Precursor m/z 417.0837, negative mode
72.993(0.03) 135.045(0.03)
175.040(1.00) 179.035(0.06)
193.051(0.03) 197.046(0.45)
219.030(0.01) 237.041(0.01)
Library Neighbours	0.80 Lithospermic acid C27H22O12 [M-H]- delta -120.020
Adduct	[M-H]-
Formula	C20H18O10
Fragments	197.046 C9H9O5-, 179.035 C9H7O4-, 175.040 C10H7O3-
Diagnostic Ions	179.035 = caffeate
Name	Salvianolic acid D
Smiles	O=C(O)Cc1c(C=CC(=O)OC(Cc2ccc(O)c(O)c2)C(=O)O)ccc(O)c1O
Main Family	Lamiaceae
Instrument	Orbitrap ID-X
Collision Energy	NCE 30
